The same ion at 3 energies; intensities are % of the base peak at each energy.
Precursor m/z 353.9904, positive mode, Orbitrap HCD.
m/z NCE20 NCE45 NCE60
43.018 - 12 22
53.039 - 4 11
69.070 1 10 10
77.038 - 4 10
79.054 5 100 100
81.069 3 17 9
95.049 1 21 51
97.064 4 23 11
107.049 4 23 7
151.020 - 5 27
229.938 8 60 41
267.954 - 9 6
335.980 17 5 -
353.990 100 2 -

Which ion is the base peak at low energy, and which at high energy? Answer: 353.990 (C13H13BrN3O2S+) and 79.054 (C6H7+), respectively.
Which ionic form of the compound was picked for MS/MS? [M+H]+
Assign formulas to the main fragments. 335.980 C13H11BrN3OS+; 229.938 C6H5BrN3S+; 151.020 C6H5N3S+; 107.049 C7H7O+; 97.064 C6H9O+; 95.049 C6H7O+; 81.069 C6H9+; 79.054 C6H7+
Give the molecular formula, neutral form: C13H12BrN3O2S
What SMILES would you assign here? O=C1OC(CSc2nc3ncc(Br)cc3[nH]2)CC12CC2
